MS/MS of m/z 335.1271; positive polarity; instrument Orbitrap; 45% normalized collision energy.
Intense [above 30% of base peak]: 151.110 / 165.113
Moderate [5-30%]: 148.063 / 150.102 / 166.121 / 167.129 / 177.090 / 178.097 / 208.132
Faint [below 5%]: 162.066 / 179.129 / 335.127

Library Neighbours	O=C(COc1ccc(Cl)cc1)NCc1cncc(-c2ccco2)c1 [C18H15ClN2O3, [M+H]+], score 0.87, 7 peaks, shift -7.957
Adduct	[M+H]+
Formula	C16H19ClN4O2
Fragments	178.097 C9H12N3O+; 166.121 C8H14N4+; 165.113 C8H13N4+; 151.110 C8H13N3+; 150.102 C8H12N3+
Smiles	Cc1cc(CNC(=O)COc2ccc(Cl)cc2)nc(N(C)C)n1
